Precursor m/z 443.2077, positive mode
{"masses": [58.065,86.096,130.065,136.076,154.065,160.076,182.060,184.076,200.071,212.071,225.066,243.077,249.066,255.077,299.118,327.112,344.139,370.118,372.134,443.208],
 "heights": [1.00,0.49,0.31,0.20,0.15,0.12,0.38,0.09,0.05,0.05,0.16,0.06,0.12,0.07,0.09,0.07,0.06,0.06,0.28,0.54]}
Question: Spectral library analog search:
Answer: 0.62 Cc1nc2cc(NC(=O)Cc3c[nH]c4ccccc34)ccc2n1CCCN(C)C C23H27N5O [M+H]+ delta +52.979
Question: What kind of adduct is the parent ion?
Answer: [M+H]+
Question: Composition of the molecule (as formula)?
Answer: C26H26N4O3
Question: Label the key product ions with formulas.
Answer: 372.134 C22H18N3O3+; 225.066 C13H9N2O2+; 130.065 C9H8N+; 86.096 C5H12N+; 58.065 C3H8N+
Question: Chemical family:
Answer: N-alkylindoles
Question: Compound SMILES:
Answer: COc1ccc2c(c1)c(C1=C(c3c[nH]c4ccccc34)C(=O)NC1=O)cn2CCCN(C)C
Question: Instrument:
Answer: Orbitrap ID-X
Question: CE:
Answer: NCE 20/45/60 merged
